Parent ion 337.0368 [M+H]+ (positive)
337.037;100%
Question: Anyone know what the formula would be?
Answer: C15H17BrN2S
Question: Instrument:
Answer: Orbitrap ID-X
Question: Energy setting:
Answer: NCE 20%
